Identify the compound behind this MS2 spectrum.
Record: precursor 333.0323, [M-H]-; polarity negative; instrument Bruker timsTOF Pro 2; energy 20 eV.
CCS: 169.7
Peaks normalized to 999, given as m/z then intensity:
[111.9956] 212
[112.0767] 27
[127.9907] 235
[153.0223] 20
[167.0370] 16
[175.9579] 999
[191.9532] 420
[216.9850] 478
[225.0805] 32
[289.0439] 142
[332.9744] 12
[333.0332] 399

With [M-H]- as the ion type, we get M = 333.0323 + 1.0073 = 334.0396.
113 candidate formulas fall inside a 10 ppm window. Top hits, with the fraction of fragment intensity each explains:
C8H16FN2O7PS -1.2 ppm, 100%
C12H15ClN2O5S +1.7 ppm, 100%
C11H15N2O6PS +2.2 ppm, 100%
C13H17Cl2N2O2P -2.7 ppm, 100%
C9H17F2N2O3PS2 +2.8 ppm, 100%
The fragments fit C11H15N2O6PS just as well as C12H15ClN2O5S, but the true formula is C12H15ClN2O5S (+1.7 ppm, RDBE 6).
Going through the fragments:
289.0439 C11H14ClN2O3S-, loss of carbon dioxide (CO2)
216.9850 C7H6ClN2O2S-, loss of C5H8O3
175.9579 C5H3ClNO2S-, loss of C7H11NO3
111.9956 C5H3ClN-, loss of C7H11NO5S
Assign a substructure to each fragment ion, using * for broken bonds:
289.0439 *C1COC(C)(C)CN1S(=O)(=O)c1cncc(Cl)c1
175.9579 *S(=O)(=O)c1cncc(Cl)c1
111.9956 *c1cncc(Cl)c1
Annotation: CC1(C)CN(S(=O)(=O)c2cncc(Cl)c2)C(C(=O)O)CO1, C12H15ClN2O5S
